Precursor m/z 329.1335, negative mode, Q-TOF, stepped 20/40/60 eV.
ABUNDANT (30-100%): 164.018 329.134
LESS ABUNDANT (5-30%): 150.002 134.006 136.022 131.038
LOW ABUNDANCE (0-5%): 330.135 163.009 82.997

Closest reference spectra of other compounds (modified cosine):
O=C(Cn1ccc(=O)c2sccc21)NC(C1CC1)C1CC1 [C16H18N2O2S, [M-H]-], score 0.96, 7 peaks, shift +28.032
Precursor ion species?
[M-H]-
Calculate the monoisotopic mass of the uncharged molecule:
330.1402
Suggest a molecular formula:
C18H22N2O2S
Assign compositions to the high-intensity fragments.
164.018 C8H6NOS-; 150.002 C7H4NOS-; 134.006 C7H4NS-
Calc. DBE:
9
Output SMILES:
CC(NC(=O)Cn1ccc(=O)c2sccc21)C1CC2CCC1C2
